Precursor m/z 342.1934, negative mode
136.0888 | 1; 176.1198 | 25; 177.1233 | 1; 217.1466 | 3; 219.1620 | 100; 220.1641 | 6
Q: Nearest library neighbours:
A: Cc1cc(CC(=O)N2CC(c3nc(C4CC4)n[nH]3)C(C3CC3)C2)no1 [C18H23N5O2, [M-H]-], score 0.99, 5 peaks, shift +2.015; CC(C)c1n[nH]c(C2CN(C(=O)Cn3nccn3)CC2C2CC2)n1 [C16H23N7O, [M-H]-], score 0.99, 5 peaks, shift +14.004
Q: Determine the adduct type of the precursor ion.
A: [M-H]-
Q: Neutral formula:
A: C18H25N5O2
Q: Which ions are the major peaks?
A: 219.1620 C12H19N4-, 176.1198 C10H14N3-
Q: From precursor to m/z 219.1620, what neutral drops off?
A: C6H5NO2
Q: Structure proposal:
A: C1(C2CC2)CN(C(=O)Cc2cc(C)on2)CC1c1nc(C(C)C)n[nH]1
Q: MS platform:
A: Bruker timsTOF Pro 2
Q: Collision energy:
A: 40 eV
Q: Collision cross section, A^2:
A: 196.9
